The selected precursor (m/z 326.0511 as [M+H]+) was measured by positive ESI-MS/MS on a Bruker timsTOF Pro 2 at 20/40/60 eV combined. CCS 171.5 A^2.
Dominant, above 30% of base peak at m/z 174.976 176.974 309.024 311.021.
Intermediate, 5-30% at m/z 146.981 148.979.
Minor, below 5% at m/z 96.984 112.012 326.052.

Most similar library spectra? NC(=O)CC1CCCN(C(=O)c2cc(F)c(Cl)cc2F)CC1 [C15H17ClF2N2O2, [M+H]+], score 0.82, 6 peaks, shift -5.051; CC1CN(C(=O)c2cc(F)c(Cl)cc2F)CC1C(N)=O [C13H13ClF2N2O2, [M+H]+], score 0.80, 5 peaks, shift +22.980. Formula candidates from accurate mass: C10H12FNO10 (-2.2 ppm), C14H10ClF2N3O2 (+2.7 ppm), C17H9ClFN3O (+6.2 ppm), C9H19Cl2FNO4P (+7.8 ppm), C17H11NO4S (+9.1 ppm); 83 CHNOPSFCl formulas within 10 ppm. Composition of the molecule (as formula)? C14H10ClF2N3O2. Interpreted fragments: 309.024 C14H8ClF2N2O2+, 174.976 C7H2ClF2O+, 146.981 C6H2ClF2+. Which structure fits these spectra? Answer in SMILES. NC(=O)Nc1cccc(NC(=O)c2cc(F)c(F)cc2Cl)c1.
